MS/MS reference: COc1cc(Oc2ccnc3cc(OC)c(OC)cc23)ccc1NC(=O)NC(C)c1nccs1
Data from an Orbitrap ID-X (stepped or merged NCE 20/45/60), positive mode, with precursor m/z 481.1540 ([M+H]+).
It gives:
strong (above 30% of base peak): m/z 112.021,353.113,481.154
medium (5-30%): m/z 129.048,189.079,312.111,327.134,337.083,338.090
weak (below 5%): m/z 58.995,155.027,190.050,230.082,267.077,309.087,323.066
